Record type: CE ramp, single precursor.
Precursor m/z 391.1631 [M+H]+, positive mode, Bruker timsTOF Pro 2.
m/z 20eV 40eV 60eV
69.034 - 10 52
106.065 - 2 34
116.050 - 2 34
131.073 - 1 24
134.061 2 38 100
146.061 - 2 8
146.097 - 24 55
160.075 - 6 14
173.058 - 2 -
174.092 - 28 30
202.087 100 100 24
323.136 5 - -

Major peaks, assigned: 202.087 C12H12NO2+; 174.092 C11H12NO+; 160.075 C10H10NO+; 146.097 C10H12N+; 131.073 C9H9N+; 116.050 C8H6N+; 106.065 C7H8N+; 69.034 C4H5O+. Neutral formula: C21H21F3N2O2. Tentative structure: CN(C(=O)C1CC1)c1ccccc1C(=O)NCCc1ccc(C(F)(F)F)cc1. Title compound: 2-(N-methylcyclopropaneamido)-N-{2-[4-(trifluoromethyl)phenyl]ethyl}benzamide.
